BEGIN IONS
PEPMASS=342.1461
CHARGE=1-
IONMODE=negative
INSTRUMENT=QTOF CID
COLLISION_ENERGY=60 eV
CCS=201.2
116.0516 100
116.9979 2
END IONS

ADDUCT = [M-H]-
FORMULA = C18H21N3O4
GROUPS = carboxylic acid, amide, benzene ring, morpholine, pyrazole
SMILES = CCCC1CN(C(=O)c2cc(C(=O)O)n(-c3ccccc3)n2)CCO1
